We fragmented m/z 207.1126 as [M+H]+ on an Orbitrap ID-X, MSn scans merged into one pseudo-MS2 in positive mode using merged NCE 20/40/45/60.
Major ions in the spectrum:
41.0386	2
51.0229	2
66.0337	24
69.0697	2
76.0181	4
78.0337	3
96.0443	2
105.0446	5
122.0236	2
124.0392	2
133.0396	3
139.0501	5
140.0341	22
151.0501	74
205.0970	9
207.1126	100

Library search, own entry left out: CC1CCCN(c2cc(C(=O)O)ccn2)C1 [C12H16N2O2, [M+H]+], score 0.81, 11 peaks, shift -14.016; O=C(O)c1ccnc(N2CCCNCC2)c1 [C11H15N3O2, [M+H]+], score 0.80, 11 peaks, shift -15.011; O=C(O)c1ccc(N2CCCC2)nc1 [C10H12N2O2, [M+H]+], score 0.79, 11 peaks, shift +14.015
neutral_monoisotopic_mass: 206.1055
Provide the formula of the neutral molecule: C11H14N2O2
Fragment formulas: 151.0501 C7H7N2O2+, 139.0501 C6H7N2O2+, 105.0446 C6H5N2+, 76.0181 C5H2N+, 66.0337 C4H4N+
Q: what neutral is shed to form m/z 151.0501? C4H8
Suggested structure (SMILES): CC1CCN(c2cc(C(=O)O)ccn2)C1
